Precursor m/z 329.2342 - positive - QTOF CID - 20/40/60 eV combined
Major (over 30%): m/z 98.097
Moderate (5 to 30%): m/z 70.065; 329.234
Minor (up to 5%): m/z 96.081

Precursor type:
[M+H]+
Top-ranked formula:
C19H28N4O
Can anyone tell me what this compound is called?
2-{2-[4-(1-methylpiperidin-3-yl)piperazin-1-yl]ethoxy}benzonitrile
What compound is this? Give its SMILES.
CN1CCCC(N2CCN(CCOc3ccccc3C#N)CC2)C1
